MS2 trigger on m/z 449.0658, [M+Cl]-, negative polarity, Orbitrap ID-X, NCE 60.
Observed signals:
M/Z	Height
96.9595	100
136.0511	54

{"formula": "C20H16F2N4O2S", "smiles": "Cc1nnc2ccc(S(=O)(=O)N(Cc3ccccc3)c3cc(F)cc(F)c3)cn12"}
